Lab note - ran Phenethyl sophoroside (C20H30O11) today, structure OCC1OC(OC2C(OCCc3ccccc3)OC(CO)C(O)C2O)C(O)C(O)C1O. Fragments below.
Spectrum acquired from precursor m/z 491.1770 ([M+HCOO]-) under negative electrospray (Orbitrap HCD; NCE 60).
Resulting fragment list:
30-100%: 59.013 [C2H3O2-], 71.013 [C3H3O2-], 85.029 [C4H5O2-], 101.024 [C4H5O3-] | 5-30%: 55.019 [C3H3O-], 73.029 [C3H5O2-], 83.013 [C4H3O2-], 87.008 [C3H3O3-], 89.024 [C3H5O3-], 95.013 [C5H3O2-], 113.024 [C5H5O3-], 161.045 [C6H9O5-] | 0-5%: 44.998 [CHO2-], 57.034 [C3H5O-], 119.035 [C4H7O4-], 131.035 [C5H7O4-]
